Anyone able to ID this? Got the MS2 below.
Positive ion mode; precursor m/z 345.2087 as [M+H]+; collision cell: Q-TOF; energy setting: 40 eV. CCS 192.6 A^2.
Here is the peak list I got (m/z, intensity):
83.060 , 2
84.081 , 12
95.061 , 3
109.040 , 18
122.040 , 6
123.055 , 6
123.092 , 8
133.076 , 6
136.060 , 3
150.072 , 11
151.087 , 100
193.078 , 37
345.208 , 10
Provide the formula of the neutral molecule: C19H25FN4O. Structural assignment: Cc1n[nH]c(C(C)C)c1C(=O)N1CCC(Nc2ccccc2F)CC1.
